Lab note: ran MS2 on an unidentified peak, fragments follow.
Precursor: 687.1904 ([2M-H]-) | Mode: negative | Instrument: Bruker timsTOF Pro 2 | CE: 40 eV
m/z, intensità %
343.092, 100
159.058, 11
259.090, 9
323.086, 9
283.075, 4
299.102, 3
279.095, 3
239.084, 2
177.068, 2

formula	C15H15F3N2O4
smiles	CNC(=O)c1cccc(C(=O)N2CC(C(=O)O)C(C(F)(F)F)C2)c1
